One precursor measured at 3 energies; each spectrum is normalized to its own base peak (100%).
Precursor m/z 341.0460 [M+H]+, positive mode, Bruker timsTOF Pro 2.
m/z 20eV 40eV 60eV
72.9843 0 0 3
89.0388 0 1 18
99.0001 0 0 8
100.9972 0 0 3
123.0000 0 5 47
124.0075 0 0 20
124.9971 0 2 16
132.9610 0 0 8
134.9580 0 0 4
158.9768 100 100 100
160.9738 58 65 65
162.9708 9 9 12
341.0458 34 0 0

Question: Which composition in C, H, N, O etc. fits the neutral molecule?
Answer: C15H14Cl2N2O3
Question: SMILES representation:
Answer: COCC(=O)Nc1ccc(=O)n(Cc2ccc(Cl)c(Cl)c2)c1
Question: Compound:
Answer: N-{1-[(3,4-dichlorophenyl)methyl]-6-oxo-1,6-dihydropyridin-3-yl}-2-methoxyacetamide
